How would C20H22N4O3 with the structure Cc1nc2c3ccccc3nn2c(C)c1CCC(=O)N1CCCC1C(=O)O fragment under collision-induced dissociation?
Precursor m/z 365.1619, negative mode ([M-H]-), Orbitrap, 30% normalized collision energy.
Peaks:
112.076/2  114.056/100  196.087/11  250.098/6  321.172/9  365.162/4
